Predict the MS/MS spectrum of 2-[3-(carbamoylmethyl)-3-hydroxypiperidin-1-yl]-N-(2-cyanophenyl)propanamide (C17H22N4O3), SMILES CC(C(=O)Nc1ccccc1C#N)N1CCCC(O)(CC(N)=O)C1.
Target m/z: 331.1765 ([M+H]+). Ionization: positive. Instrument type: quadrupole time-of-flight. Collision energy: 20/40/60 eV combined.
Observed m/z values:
peak_mz, Abund, assignment
79.0542, 7, C6H7+
81.0699, 9, C6H9+
94.0652, 8, C6H8N+
96.0809, 64, C6H10N+
108.0812, 6, C7H10N+
122.0968, 18, C8H12N+
123.1042, 12, C8H13N+
124.0759, 24, C7H10NO+
124.1118, 7, C8H14N+
126.0918, 19, C7H12NO+
145.0768, 7, C9H9N2+
150.0921, 16, C9H12NO+
167.1186, 100, C9H15N2O+
168.1031, 7, C9H14NO2+
185.1292, 58, C9H17N2O2+
268.1449, 48, C16H18N3O+
296.1392, 5, C17H18N3O2+
313.1665, 58, C17H21N4O2+
314.1515, 6, C17H20N3O3+
331.1771, 64, C17H23N4O3+
Ion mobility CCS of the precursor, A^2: 179.3
